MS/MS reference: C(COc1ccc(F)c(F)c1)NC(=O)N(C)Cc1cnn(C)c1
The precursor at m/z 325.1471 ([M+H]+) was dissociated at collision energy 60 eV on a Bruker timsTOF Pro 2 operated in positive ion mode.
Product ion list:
{"mass_to_charge": [68.050,83.061,95.061,97.076,110.071,124.087],
 "intensity": [5,12,100,2,4,14],
 "annotation": ["","C4H7N2+","C5H7N2+","C5H9N2+","C5H8N3+","C6H10N3+"]}
CCS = 164.5
